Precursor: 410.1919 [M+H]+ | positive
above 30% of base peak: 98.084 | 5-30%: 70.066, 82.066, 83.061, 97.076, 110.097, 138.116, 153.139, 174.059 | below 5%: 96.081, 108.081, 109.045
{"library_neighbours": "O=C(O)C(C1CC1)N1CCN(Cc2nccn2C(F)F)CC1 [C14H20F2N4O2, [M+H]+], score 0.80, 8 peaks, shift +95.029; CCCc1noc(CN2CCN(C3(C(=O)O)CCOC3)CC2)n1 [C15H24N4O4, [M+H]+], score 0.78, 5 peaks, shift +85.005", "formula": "C20H28FN3O3S", "groups": "amide, sulfone, tertiary amine, benzene ring, piperazine, aryl fluoride", "smiles": "O=C(CN1CCN(C2CCS(=O)(=O)C2)CC1)N(Cc1ccccc1F)C1CC1", "instrument": "Bruker timsTOF Pro 2", "collision_energy": "60 eV", "ccs": "202.3"}
